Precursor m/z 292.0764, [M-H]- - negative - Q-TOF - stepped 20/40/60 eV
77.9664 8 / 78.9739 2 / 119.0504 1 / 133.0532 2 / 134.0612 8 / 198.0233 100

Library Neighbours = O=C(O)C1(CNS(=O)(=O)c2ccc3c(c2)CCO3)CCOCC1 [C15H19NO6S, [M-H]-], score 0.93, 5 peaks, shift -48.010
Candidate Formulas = C13H12F5NO (-0.8 ppm), C13H15N3O3S (+0.9 ppm), C18H12FNO2 (-5.2 ppm), C9H15N3O8 (-7.6 ppm); 43 CHNOPSFCl formulas within 10 ppm
Formula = C13H15N3O3S
Precursor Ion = C13H14N3O3S-
Fragments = 198.0233 C8H8NO3S-, 77.9664 NO2S-
Smiles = c1(S(=O)(=O)NC(C)c2cc[nH]n2)cccc2c1OCC2
